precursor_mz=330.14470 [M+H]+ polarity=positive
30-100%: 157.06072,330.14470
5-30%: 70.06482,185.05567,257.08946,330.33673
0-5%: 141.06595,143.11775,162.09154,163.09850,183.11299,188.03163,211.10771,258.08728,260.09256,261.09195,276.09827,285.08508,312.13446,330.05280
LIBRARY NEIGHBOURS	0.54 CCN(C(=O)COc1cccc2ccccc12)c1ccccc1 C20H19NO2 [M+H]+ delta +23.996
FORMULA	C17H19N3O4
FRAGMENTS	312.13446 C17H18N3O3+; 70.06482 C4H8N+
NEUTRAL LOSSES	H2O (water) to 312.13446
SMILES	CCC1CN(C(=O)c2nc(OC)cc(OC)n2)c2ccccc2O1
INSTRUMENT	Orbitrap ID-X
COLLISION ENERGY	NCE 20%
